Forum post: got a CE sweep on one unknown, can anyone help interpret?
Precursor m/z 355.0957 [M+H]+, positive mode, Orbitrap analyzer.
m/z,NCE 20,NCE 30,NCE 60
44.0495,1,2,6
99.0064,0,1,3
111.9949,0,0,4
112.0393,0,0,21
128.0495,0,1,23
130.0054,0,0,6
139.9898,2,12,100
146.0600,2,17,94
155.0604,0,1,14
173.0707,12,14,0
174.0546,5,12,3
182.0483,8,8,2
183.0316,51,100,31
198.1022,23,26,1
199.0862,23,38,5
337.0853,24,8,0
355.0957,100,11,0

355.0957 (C18H16ClN4O2+) rules the low-energy spectrum, and 139.9898 (C6H3ClNO+) rules the high-energy one.
{"fragments": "337.0853 C18H14ClN4O+; 199.0862 C12H11N2O+; 198.1022 C12H12N3+; 183.0316 C8H8ClN2O+; 173.0707 C10H9N2O+; 155.0604 C10H7N2+; 139.9898 C6H3ClNO+; 128.0495 C9H6N+", "formula": "C18H15ClN4O2", "smiles": "C(CNC(=O)c1ccc2ccccc2n1)NC(=O)c1cccnc1Cl", "name": "N-(2-{[(2-chloro-3-pyridinyl)carbonyl]amino}ethyl)-2-quinolinecarboxamide"}
